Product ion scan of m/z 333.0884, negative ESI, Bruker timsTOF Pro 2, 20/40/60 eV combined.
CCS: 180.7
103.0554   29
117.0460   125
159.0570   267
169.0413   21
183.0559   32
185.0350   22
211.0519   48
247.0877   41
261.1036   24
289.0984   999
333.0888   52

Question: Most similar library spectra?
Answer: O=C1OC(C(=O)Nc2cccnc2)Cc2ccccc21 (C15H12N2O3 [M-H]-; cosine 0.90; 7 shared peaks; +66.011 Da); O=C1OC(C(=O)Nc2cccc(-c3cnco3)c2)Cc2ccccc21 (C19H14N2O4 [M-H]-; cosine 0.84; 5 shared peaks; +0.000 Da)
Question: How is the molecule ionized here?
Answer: [M-H]-
Question: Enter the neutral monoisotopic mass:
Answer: 334.0954
Question: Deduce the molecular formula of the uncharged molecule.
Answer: C19H14N2O4
Question: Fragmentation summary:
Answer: 289.0984 C18H13N2O2-, 211.0519 C12H7N2O2-, 159.0570 C9H7N2O-
Question: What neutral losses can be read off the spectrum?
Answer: CO2 (carbon dioxide) to 289.0984
Question: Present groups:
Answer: lactone; amide; benzene ring
Question: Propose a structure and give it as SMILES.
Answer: O=C1OC(C(=O)Nc2cccc(-c3ncco3)c2)Cc2ccccc21
Question: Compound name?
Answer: N-[3-(1,3-oxazol-2-yl)phenyl]-1-oxo-3,4-dihydro-1H-2-benzopyran-3-carboxamide
